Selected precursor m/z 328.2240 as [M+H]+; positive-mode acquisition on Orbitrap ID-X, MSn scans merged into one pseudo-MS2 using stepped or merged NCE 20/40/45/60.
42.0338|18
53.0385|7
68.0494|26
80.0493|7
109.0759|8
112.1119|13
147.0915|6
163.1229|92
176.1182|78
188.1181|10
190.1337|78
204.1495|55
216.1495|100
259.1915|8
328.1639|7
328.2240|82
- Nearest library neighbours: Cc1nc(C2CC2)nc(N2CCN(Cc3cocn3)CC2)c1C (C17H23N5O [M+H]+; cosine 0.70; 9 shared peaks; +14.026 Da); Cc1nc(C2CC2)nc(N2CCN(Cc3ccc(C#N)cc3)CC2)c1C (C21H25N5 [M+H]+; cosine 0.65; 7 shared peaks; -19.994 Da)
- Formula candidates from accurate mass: C17H25N7 (-1.3 ppm), C14H31F2N3OS (+3.5 ppm), C14H26FN7O (-4.8 ppm); 7 CHNOPSFCl formulas within 5 ppm
- Which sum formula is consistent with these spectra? C17H25N7
- Assign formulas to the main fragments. 259.1915 C15H23N4+; 216.1495 C13H18N3+; 204.1495 C12H18N3+; 190.1337 C11H16N3+; 188.1181 C11H14N3+; 176.1182 C10H14N3+; 68.0494 C4H6N+; 42.0338 C2H4N+
- Top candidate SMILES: Cc1nc(C2CC2)nc(N2CCN(CCn3ccnn3)CC2)c1C
